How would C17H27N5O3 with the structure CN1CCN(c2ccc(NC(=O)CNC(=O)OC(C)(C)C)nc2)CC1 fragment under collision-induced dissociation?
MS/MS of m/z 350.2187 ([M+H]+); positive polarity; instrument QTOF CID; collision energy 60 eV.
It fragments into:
# 30-100%
97.076 [C5H9N2+] 119.061 [C7H7N2+] 136.088 [C7H10N3+] 193.146 [C10H17N4+]
# 5-30%
70.065 [C4H8N+] 108.057 [C5H6N3+] 109.077 [C6H9N2+] 122.072 [C6H8N3+] 134.072 [C7H8N3+] 148.088 [C8H10N3+] 149.108 [C9H13N2+] 176.119 [C10H14N3+]
